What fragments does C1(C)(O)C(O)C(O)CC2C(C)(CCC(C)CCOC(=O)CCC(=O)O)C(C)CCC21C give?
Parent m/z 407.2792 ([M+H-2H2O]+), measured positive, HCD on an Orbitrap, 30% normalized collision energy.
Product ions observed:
pico m/z 81.0696, int. 40 C6H9+
pico m/z 83.0853, int. 45 C6H11+
pico m/z 95.0853, int. 76 C7H11+
pico m/z 107.0853, int. 51 C8H11+
pico m/z 109.1009, int. 65 C8H13+
pico m/z 119.0854, int. 77 C9H11+
pico m/z 121.1009, int. 74 C9H13+
pico m/z 133.1010, int. 77 C10H13+
pico m/z 135.1167, int. 40 C10H15+
pico m/z 159.1166, int. 98 C12H15+
pico m/z 161.1322, int. 44 C12H17+
pico m/z 187.1485, int. 61 C14H19+
pico m/z 189.1635, int. 53 C14H21+
pico m/z 201.1637, int. 63 C15H21+
pico m/z 227.0707, int. 100
pico m/z 271.2425, int. 47 C20H31+
pico m/z 289.2534, int. 78 C20H33O+
pico m/z 377.2713, int. 41
pico m/z 389.2691, int. 70 C24H37O4+
